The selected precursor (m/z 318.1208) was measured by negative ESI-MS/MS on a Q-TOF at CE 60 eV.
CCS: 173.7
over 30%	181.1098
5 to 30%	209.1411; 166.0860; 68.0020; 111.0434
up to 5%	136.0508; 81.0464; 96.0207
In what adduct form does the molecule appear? [M-H]-
Neutral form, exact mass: 319.1278
Candidate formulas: C12H25ClF2NO2P (+0.4 ppm), C12H19F2N5OS (+0.7 ppm), C9H20F3N5O2S (-2.8 ppm), C14H17F4N3O (-8.5 ppm); 41 CHNOPSFCl formulas within 10 ppm
Empirical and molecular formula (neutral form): C12H19F2N5OS
Deduced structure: CN(CC1(N(C)C)CCC1)C(=O)Nc1nnc(C(F)F)s1
